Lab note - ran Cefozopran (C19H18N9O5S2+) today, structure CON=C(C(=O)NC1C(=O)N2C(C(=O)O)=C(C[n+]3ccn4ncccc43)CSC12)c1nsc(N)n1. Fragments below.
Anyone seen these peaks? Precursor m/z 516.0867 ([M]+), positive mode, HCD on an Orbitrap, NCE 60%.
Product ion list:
# Mass, RelativeIntensity, Ion
73.9929, 29, 
80.0491, 10, 
85.0103, 9, C4H5S+
97.0103, 20, 
112.0212, 18, C5H6NS+
120.0553, 100, C6H6N3+
124.0212, 9, 
127.0070, 12, C3H3N4S+
139.0322, 16, 
140.0161, 14, C6H6NOS+
141.9941, 47, 
157.0176, 18, C4H5N4OS+
